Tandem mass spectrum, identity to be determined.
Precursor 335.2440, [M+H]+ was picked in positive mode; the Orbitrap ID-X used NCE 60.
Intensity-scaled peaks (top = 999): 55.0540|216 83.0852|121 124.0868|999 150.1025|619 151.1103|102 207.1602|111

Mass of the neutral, [M+H]+ basis: 335.2440 - 1.0073 = 334.2367 Da
Only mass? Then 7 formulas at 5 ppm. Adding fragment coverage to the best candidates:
C18H30N4O2 -0.5 ppm, 100%
C18H38OS2 +0.9 ppm, 16%
C11H30N10S -2.5 ppm, 66%
C17H34O6 +3.5 ppm, 16%
C11H27FN10O +4.2 ppm, 66%
Result: C18H30N4O2 explains the most MS/MS signal at -0.5 ppm, RDBE 6.
Interpretation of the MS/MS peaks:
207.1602 C11H19N4+, loss of C7H12O2
151.1103 C8H13N3+, loss of C10H18NO2
150.1025 C8H12N3+, loss of C10H19NO2
124.0868 C6H10N3+, loss of C12H21NO2
83.0852 C6H11+, loss of C12H20N4O2
55.0540 C4H7+, loss of C14H24N4O2
Structure: CCC(OC1CCCCC1)C(=O)NC(C)c1nnc2n1CCCC2 (C18H30N4O2).
